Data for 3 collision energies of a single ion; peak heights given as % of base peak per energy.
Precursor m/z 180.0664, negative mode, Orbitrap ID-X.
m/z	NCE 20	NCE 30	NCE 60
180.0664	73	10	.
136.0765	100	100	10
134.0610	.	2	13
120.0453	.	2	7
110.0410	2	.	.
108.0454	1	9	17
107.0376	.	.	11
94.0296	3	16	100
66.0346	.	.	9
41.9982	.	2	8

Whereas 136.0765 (C8H10NO-) is the most intense fragment under gentle conditions, 94.0296 (C5H4NO-) prevails under harsh ones.
Note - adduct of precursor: [M-H]-
What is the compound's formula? C9H11NO3
Proposed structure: OC(=O)c1ccc(C(C)C)[nH]c1=O
